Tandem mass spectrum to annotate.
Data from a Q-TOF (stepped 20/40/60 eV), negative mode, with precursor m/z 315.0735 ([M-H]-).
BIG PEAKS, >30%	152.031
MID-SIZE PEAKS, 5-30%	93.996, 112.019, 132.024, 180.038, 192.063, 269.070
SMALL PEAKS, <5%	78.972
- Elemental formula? C12H14F2N4O2S
- Any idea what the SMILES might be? CC(C)(NS(C)(=O)=O)c1cn(-c2cccc(F)c2F)nn1
